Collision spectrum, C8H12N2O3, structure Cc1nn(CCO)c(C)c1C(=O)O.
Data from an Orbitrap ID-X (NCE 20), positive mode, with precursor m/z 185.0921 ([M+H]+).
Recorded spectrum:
97.0758 Th / 4 C5H9N2+
123.0914 Th / 6 C7H11N2+
141.0657 Th / 10 C6H9N2O2+
141.1020 Th / 5 C7H13N2O+
167.0814 Th / 12 C8H11N2O2+
185.0918 Th / 100 C8H13N2O3+
